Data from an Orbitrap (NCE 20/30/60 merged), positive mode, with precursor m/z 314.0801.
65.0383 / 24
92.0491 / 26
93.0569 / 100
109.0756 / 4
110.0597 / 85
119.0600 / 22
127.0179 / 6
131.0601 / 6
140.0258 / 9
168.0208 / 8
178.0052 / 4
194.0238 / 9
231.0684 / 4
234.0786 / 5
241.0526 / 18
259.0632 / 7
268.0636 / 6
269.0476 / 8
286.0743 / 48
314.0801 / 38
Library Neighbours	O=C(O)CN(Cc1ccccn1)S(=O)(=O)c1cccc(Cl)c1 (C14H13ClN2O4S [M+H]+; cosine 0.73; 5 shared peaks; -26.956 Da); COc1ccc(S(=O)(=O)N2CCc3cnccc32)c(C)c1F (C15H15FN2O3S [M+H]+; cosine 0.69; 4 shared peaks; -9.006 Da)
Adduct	[M+H]+
Neutral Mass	313.0730
Candidate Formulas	C10H17F2N3O2S2 (-0.6 ppm), C15H12ClN5O (-0.7 ppm), C15H20ClNS2 (+0.8 ppm); 30 CHNOPSFCl formulas within 5 ppm
Formula	C15H12ClN5O
Smiles	N(Cc1ccccn1)C(=O)c1cn(-c2cccc(Cl)c2)nn1
